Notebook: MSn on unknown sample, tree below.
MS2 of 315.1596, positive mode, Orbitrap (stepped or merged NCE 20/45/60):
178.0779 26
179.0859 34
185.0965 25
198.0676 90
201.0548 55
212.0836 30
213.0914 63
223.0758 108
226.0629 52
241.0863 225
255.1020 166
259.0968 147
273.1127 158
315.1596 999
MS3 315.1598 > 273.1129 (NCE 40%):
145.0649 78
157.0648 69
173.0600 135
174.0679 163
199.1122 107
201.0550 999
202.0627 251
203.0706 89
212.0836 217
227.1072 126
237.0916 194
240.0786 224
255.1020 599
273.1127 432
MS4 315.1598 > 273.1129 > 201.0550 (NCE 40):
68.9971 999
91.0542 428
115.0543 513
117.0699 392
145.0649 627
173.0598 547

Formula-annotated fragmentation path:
C19H23O4+ -(C3H6)-> C16H17O4+ -(C4H8O)-> C12H9O3+
ADDUCT	[M+H]+
FORMULA	C19H22O4
CLASS	Furanocoumarins
NAME	Rutamarin alcohol
SMILES	C=CC(C)(C)c1cc2cc3c(cc2oc1=O)OC(C(C)(C)O)C3
